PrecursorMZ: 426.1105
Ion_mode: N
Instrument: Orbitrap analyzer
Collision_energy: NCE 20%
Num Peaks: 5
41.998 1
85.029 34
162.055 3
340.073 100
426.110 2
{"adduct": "[M-H]-", "candidate_formulas": "C10H27Cl2N7O5S (+1.5 ppm), C23H22ClNO5 (-2.0 ppm), C24H17N3O5 (+2.2 ppm), C16H21N5O7S (+3.8 ppm), C24H17F4NO2 (-4.1 ppm); 110 CHNOPSFCl formulas within 5 ppm", "formula": "C23H22ClNO5", "fragments": "340.073 C19H15ClNO3-", "smiles": "CC(C)(Oc1ccc(CCNC(=O)c2ccc(-c3ccc(Cl)cc3)o2)cc1)C(=O)O"}
